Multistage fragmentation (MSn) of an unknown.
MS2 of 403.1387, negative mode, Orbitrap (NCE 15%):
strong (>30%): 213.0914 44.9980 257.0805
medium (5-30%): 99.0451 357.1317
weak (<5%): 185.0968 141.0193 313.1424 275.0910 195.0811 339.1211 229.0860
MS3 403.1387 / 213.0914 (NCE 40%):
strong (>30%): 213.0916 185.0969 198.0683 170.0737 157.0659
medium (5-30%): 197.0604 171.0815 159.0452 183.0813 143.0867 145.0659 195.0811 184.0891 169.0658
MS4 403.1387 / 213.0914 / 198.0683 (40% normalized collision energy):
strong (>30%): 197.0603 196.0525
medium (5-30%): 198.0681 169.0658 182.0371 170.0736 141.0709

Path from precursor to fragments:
C21H23O8-, minus C7H10O6 gives C14H13O2-, minus CH3 gives C13H10O2-
Ionization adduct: [M+HCOO]-. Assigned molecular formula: C20H22O6. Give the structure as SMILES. C=C1C(=O)OC2C3C(C)=CC(=O)C3=C(C)C(OC(=O)C(C)=CC)C(O)C12. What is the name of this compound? Deoxypumilin. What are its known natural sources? Blainvillea acmella.
